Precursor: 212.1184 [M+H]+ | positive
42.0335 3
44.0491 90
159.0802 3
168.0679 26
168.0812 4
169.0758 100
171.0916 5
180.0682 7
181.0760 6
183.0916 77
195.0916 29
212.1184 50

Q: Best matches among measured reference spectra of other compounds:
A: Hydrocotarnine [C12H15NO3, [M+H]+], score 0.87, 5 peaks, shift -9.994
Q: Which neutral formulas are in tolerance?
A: C13H13N3 (+0.8 ppm), C5H17N5O2S (+3.9 ppm), C10H14FN3O (-4.6 ppm)
Q: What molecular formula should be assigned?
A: C13H13N3
Q: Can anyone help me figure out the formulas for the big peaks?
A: 183.0916 C12H11N2+, 169.0758 C11H9N2+, 44.0491 C2H6N+
Q: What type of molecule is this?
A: Benzazepines
Q: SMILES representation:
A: c1cnc2cc3c(cc2n1)C1CNCC3C1
Q: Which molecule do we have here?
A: Varenicline
Q: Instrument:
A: Orbitrap ID-X
Q: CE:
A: NCE 45
